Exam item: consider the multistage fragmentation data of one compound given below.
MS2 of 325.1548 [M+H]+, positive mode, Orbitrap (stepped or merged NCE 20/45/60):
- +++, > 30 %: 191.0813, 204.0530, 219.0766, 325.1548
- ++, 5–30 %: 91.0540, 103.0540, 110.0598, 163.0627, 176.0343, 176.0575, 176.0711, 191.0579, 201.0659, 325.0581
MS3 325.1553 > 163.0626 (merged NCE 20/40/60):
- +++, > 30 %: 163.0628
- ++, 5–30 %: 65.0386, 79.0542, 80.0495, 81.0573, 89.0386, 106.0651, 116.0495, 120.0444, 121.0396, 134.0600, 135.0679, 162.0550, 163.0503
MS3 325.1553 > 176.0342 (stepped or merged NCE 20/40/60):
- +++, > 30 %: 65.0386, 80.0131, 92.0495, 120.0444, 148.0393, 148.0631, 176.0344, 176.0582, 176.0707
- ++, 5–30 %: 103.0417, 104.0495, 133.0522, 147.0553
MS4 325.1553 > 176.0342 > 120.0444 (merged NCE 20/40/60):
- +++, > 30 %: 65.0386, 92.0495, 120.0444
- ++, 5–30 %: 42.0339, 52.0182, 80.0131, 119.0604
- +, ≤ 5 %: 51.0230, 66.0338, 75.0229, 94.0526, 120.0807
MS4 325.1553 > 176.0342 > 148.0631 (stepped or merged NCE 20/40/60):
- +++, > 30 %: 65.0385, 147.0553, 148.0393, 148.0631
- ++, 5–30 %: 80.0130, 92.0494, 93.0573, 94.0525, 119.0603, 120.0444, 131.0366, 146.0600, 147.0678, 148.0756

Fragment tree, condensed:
C19H21N2O3+ -(C10H12NO)-> C9H9NO2+
C19H21N2O3+ -(C10H15N)-> C9H6NO3+ -(C2O2)-> C7H6NO+
FORMULA	C19H20N2O3
SMILES	COc1ccc2c(c1OC)C(C)=NC(Cc1ccccc1)C(=O)N2
